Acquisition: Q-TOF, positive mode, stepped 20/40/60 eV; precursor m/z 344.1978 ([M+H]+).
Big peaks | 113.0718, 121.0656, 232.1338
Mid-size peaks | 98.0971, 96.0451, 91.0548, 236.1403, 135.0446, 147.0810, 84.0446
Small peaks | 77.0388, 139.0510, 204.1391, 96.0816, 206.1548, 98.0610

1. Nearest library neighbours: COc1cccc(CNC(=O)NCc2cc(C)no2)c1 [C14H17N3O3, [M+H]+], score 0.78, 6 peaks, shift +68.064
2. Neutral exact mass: 343.1896
3. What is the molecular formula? C19H25N3O3
4. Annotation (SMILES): COc1ccc(C2CCCCCN2C(=O)NCc2cc(C)on2)cc1
